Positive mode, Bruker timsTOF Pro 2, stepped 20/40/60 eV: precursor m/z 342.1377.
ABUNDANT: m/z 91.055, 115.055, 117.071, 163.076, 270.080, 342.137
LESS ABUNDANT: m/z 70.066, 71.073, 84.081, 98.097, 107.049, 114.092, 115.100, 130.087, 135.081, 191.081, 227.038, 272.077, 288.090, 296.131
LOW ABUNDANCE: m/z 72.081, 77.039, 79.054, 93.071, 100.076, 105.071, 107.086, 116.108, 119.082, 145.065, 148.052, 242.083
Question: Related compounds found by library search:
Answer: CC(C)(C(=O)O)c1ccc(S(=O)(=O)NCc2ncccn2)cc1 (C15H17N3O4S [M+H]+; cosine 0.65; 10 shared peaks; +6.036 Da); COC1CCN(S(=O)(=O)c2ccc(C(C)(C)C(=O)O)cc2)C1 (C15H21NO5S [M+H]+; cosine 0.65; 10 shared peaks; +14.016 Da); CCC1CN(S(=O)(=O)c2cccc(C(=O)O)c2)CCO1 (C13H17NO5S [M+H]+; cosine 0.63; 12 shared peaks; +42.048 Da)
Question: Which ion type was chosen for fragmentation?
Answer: [M+H]+
Question: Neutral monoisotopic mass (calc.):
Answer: 341.1297
Question: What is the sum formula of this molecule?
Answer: C16H23NO5S
Question: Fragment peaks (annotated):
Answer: 270.080 C12H16NO4S+; 227.038 C10H11O4S+; 163.076 C10H11O2+; 117.071 C9H9+; 115.055 C9H7+
Question: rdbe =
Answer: 6
Question: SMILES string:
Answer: CC1OCCN(S(=O)(=O)c2ccc(C(C)(C)C(=O)O)cc2)C1C
